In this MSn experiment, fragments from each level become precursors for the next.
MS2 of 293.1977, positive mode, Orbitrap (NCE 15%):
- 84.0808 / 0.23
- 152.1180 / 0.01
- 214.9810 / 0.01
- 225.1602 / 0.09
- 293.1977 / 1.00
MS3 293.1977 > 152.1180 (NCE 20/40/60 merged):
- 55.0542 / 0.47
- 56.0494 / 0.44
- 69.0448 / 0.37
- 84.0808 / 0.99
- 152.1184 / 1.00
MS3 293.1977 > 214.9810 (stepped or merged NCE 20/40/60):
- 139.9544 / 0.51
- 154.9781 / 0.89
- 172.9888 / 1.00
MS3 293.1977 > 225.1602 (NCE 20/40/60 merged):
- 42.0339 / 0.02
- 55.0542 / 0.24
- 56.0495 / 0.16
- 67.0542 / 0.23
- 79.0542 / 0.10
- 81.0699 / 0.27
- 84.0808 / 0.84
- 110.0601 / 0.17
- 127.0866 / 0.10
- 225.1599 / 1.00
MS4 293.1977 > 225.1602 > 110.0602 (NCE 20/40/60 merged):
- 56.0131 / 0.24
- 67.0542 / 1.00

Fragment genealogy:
C15H25N4O2+ -(C7H11NO2)-> C8H14N3+
C15H25N4O2+ -(C3H4N2)-> C12H21N2O2+ -(C6H13NO)-> C6H8NO+
1. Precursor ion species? [M+H]+
2. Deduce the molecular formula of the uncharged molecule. C15H24N4O2
3. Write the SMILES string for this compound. O=C(NC1CCC(O)CC1)N1CCC(n2ccnc2)CC1
